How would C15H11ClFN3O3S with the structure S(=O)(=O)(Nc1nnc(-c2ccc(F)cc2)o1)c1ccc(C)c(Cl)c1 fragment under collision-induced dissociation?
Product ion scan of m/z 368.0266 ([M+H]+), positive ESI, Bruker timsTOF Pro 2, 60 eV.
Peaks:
# intense (over 30%)
89.0388 [C7H5+] 125.0156 [C7H6Cl+]
# moderate (5 to 30%)
95.0296 [C6H4F+] 98.9999 109.0325 123.0246 136.0435
# faint (up to 5%)
75.0227 [C6H3+]
CCS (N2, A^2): 183.5
